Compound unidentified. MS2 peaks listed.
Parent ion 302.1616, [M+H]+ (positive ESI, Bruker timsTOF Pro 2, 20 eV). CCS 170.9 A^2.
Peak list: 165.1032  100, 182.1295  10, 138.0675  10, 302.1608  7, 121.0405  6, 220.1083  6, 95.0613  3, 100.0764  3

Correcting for [M+H]+, the parent compound comes out at 302.1616 - 1.0073 = 301.1543 Da.
Taking C15H19N5O2 from the 23 candidates at 10 ppm (+1.5 ppm error, RDBE 9).
Main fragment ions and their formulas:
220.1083 C11H14N3O2+, loss of C4H6N2
182.1295 C9H16N3O+, loss of C6H4N2O
165.1032 C9H13N2O+, loss of C6H7N3O
138.0675 C6H8N3O+, loss of C9H12N2O
121.0405 C6H5N2O+, loss of C9H15N3O
100.0764 C5H10NO+, loss of C10H10N4O
95.0613 C5H7N2+, loss of C10H13N3O2
Rough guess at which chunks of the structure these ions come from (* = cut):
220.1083 *C1OCCCC1NC(=O)Nc1cccnc1
182.1295 *NC1CCCOC1c1cnn(C)c1
165.1032 *C1CCCOC1c1cnn(C)c1
138.0675 *NC(=O)Nc1cccnc1
Best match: Cn1cc(C2OCCCC2NC(=O)Nc2cccnc2)cn1 [C15H19N5O2]
